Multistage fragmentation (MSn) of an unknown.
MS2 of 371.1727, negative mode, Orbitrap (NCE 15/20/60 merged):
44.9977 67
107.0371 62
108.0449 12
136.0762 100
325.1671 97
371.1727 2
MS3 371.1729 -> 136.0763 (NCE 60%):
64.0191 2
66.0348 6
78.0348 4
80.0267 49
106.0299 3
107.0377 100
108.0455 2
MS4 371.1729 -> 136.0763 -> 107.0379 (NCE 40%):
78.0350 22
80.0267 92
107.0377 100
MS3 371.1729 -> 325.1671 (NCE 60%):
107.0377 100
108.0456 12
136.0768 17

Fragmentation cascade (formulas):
C19H23N4O4- -(C11H13N3O3)-> C8H10NO- -(C2H5)-> C6H5NO-
C19H23N4O4- -(CH2O2)-> C18H21N4O2-
Precursor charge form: [M+HCOO]-. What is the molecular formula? C18H22N4O2. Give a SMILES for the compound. CCOc1cccc(NC(=O)NC2CCN(c3ccccn3)C2)c1.
